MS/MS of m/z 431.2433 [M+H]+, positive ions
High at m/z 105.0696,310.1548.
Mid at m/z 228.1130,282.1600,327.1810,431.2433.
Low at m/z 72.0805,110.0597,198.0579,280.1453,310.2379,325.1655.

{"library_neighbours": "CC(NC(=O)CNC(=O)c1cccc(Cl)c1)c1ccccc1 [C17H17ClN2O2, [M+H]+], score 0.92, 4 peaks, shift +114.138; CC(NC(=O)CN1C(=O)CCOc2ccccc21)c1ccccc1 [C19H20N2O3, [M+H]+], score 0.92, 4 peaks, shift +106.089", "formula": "C26H30N4O2", "fragments": "327.1810 C18H23N4O2+, 310.1548 C18H20N3O2+, 282.1600 C17H20N3O+, 228.1130 C13H14N3O+, 105.0696 C8H9+", "rdbe": "14", "groups": "amide, benzene ring, piperidine", "name": "1-[3-(4-ethylphenoxy)pyrazin-2-yl]-N-(1-phenylethyl)piperidine-4-carboxamide", "smiles": "CCc1ccc(Oc2nccnc2N2CCC(C(=O)NC(C)c3ccccc3)CC2)cc1", "instrument": "Orbitrap ID-X", "collision_energy": "NCE 30"}
